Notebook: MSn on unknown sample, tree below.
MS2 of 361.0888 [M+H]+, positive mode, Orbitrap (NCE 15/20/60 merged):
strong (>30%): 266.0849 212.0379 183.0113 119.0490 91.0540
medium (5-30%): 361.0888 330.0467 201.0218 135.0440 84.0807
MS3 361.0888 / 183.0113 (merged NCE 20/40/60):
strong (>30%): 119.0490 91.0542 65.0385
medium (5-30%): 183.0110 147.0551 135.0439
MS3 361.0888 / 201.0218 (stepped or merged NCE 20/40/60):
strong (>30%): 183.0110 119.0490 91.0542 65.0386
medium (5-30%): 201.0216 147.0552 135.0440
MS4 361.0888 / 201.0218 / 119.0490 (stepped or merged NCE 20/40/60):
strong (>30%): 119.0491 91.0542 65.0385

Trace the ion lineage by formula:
C14H21N2O5S2+, minus C6H14N2O2S gives C8H7O3S+
1. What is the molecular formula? C14H20N2O5S2
2. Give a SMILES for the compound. CNS(=O)(=O)C1CCN(S(=O)(=O)c2cccc3c2OCC3)CC1
